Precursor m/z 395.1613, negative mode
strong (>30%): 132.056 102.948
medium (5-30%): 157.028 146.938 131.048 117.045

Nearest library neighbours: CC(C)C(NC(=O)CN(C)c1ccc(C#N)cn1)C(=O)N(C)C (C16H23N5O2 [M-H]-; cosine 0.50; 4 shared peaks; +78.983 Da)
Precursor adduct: [M-H]-
Possible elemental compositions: C18H20F4N6 (0.0 ppm), C22H24N2O5 (+0.1 ppm), C28H22F2 (-1.0 ppm), C23H20N6O (-3.2 ppm); 59 CHNOPSFCl formulas within 5 ppm
Which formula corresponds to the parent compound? C23H20N6O
Into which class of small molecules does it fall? Organoheterocyclic compounds > Diazanaphthalenes > Benzodiazines
Deduced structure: COc1cccc2c(NCc3ccccc3)nc(-n3c(N)nc4ccccc43)nc12
MS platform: Orbitrap ID-X
Collision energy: NCE 60%
